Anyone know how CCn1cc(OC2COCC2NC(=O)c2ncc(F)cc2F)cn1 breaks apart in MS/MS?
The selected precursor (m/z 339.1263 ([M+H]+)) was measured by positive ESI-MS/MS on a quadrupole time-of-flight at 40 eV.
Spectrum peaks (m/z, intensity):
major [over 30%] at m/z 142.0103,114.0154,125.0717.
moderate [5 to 30%] at m/z 181.0978,97.0403,211.0684,135.0560,113.0712,209.0530,153.1031,141.0260,80.0503.
CCS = 175.0
